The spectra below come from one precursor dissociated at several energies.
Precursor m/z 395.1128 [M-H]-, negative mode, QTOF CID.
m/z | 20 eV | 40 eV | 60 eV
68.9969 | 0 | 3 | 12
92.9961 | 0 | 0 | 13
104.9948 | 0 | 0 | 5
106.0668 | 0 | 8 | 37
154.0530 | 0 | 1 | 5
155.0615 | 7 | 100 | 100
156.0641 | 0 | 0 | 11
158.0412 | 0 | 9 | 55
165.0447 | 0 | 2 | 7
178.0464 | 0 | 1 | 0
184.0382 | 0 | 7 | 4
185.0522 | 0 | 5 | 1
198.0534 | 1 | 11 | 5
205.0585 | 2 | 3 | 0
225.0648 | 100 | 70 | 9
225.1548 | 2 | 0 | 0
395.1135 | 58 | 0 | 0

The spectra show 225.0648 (C11H8F3N2-) as the strongest signal at low energy, with 155.0615 (C10H7N2-) taking its place at high energy.
Can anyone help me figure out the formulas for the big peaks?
225.0648 C11H8F3N2-, 155.0615 C10H7N2-, 68.9969 CF3-
Assigned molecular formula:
C21H15F3N4O
Deduced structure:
Cc1ccccc1-n1ncc(C(=O)Nc2ccc3ncccc3c2)c1C(F)(F)F
Identify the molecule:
1-(2-methylphenyl)-N-(quinolin-6-yl)-5-(trifluoromethyl)-1H-pyrazole-4-carboxamide
